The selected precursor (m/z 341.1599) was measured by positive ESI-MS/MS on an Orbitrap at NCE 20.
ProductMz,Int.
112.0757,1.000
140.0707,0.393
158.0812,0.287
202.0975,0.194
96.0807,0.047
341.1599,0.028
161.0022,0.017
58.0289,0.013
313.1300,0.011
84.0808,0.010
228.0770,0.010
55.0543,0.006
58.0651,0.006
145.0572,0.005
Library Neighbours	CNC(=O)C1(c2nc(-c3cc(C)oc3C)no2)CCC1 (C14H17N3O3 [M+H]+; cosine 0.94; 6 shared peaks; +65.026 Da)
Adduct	[M+H]+
Candidate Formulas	C10H24N6O5S (-0.8 ppm), C18H28O2S2 (-1.3 ppm), C18H20N4O3 (-2.7 ppm), C11H25N4O6P (+4.3 ppm); 26 CHNOPSFCl formulas within 5 ppm
Formula	C18H20N4O3
Fragments	202.0975 C11H12N3O+; 112.0757 C6H10NO+; 96.0807 C6H10N+
Groups	amide; lactam; benzene ring
Smiles	CNC(=O)C1(c2nc(-c3ccc(N4CCCC4=O)cc3)no2)CCC1
